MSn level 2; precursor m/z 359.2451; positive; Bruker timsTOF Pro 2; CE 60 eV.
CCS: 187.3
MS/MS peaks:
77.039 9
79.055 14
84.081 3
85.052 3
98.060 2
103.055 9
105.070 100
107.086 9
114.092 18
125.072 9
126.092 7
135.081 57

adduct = [M+H]+
precursor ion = C20H31N4O2+
diagnostic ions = 77.039 = phenyl
formula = C20H30N4O2
smiles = c1cc(C)cc(CNCC2OCCN(CC)C2c2nccn2C)c1OC
